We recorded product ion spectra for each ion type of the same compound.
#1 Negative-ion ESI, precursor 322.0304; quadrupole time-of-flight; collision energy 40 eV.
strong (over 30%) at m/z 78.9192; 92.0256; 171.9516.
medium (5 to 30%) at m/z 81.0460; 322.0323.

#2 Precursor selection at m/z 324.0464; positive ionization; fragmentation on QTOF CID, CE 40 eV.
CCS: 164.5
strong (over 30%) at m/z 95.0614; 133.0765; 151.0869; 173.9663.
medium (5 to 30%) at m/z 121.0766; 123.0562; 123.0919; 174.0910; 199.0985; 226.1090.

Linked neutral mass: 323.0377 from 322.0304 as [M-H]-; 323.0391 from 324.0464 as [M+H]+
Candidate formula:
C12H14BrN5O
Fragment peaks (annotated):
from the [M+H]+ precursor, 173.9663 C4H5BrN3+, 151.0869 C8H11N2O+, 133.0765 C8H9N2+, 121.0766 C7H9N2+, 95.0614 C5H7N2+
Report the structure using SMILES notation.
Cn1nccc1C1OCCC1Nc1ncncc1Br
Putative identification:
5-bromo-N-[(2S,3S)-2-(1-methyl-1H-pyrazol-5-yl)oxolan-3-yl]pyrimidin-4-amine
